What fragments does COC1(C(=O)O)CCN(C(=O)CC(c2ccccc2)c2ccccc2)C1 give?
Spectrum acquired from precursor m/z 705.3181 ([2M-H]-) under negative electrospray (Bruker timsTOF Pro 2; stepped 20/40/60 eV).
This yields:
144.066:111[C6H10NO3-] 224.107:93[C15H14NO-] 308.166:141[C20H22NO2-] 352.156:999[C21H22NO4-]
CCS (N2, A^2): 262.4
